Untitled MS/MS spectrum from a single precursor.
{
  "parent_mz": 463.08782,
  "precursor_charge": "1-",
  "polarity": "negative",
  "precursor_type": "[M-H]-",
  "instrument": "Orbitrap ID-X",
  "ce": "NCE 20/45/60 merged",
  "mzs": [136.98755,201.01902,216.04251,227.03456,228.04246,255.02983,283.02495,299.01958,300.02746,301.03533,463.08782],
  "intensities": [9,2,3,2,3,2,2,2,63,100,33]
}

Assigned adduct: [M-H]-. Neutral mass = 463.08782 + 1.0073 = 464.0951 Da.
Candidates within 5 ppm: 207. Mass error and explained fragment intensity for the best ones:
C22H19ClF2N2O5 +0.1 ppm, 100%
C21H19F3N4OS2 -0.3 ppm, 100%
C21H20O12 -0.8 ppm, 100%
Candidate C21H20O12 preferred (-0.8 ppm, RDBE 12); candidates such as C22H19ClF2N2O5 achieve the same coverage only with more heteroatom kinds.
Subformula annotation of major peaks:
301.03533 C15H9O7-, loss of an anhydrohexose (C6H10O5)
300.02746 C15H8O7-, loss of C6H11O5
Hit: 6-Hydroxyluteolin 7-glucoside, C21H20O12, O=c1cc(-c2ccc(O)c(O)c2)oc2cc(OC3OC(CO)C(O)C(O)C3O)c(O)c(O)c12
Natural-product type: Shikimates and Phenylpropanoids / Flavonoids / Flavones
